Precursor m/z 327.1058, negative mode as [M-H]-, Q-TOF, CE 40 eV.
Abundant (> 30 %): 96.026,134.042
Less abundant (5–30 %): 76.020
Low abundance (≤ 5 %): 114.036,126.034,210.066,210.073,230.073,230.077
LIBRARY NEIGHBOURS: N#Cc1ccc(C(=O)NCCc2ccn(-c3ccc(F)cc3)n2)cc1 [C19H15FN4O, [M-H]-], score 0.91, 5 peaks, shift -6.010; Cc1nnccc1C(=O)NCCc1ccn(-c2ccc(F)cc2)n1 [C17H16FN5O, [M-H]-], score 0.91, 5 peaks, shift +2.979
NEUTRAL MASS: 328.1136
CANDIDATE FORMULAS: C17H14F2N4O (-1.5 ppm), C14H20F4O2S (+3.2 ppm), C11H18F6O4 (+6.5 ppm); 62 CHNOPSFCl formulas within 10 ppm
FORMULA: C17H14F2N4O
NAME: 5-fluoro-N-{2-[1-(4-fluorophenyl)-1H-pyrazol-3-yl]ethyl}pyridine-3-carboxamide
SMILES: O=C(NCCc1ccn(-c2ccc(F)cc2)n1)c1cncc(F)c1
